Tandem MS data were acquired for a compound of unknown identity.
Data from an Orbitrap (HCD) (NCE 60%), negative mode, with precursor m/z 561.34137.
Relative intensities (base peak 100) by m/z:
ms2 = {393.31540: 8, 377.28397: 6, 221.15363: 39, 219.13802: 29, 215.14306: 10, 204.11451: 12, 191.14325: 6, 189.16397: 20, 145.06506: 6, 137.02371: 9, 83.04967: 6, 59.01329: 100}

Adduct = [M+HCOO]-
Formula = C31H48O6
Smiles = CC(=O)OC1CC2(C)C(CC(O)C3C4(C)CCC(O)C(C)C4CCC32C)C1=C(CCC=C(C)C)C(=O)O
Name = fusidic acid
